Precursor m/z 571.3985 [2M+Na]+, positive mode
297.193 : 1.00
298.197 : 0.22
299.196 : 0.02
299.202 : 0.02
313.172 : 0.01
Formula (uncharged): C17H26N2O
Which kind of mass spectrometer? Bruker timsTOF Pro 2
Which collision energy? 40 eV
Collision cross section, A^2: 259.8
